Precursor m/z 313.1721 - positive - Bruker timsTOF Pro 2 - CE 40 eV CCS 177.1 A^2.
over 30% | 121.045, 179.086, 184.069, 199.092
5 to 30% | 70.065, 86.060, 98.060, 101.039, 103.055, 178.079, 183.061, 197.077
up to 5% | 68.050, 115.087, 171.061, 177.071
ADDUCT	[M+H]+
CANDIDATE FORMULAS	C11H23ClF2N6 (+2.4 ppm), C19H21FN2O (+3.3 ppm), C15H27ClF2O2 (-6.2 ppm), C15H30Cl2O2 (+8.1 ppm); 28 CHNOPSFCl formulas within 10 ppm
FORMULA	C19H21FN2O
GROUPS	amide; secondary amine; benzene ring; pyrrolidine; aryl fluoride
NAME	N-[1-(2-fluorophenyl)-2-phenylethyl]pyrrolidine-3-carboxamide
SMILES	O=C(NC(Cc1ccccc1)c1ccccc1F)C1CCNC1
